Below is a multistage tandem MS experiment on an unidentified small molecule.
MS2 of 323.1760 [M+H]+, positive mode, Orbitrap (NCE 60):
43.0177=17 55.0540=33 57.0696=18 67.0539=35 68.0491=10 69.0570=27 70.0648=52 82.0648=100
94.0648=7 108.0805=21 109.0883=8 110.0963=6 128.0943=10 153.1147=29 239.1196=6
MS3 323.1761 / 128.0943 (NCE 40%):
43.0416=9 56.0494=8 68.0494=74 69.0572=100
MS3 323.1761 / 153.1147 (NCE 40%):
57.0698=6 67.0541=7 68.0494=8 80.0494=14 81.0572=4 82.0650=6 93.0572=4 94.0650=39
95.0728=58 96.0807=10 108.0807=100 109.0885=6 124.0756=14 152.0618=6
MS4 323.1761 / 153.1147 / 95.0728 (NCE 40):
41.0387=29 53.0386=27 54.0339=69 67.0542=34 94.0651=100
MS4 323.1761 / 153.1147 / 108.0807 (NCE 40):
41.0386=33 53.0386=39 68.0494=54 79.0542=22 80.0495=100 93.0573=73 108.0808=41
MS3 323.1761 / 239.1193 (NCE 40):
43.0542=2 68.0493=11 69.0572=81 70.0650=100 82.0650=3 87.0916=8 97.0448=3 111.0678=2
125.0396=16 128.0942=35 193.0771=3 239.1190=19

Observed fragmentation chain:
C17H24FN2O3+, minus C11H12FO2 gives C6H12N2O+
C17H24FN2O3+, minus C8H9FNO2 gives C9H15NO+, minus C3H6O gives C6H9N+
C17H24FN2O3+, minus C8H9FNO2 gives C9H15NO+, minus C2H5O gives C7H10N+
C17H24FN2O3+, minus C5H8O gives C12H16FN2O2+
Based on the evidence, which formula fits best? C17H23FN2O3. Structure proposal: O=C(COc1ccc(F)cc1)NC1CCN(C2CCOCC2)C1.
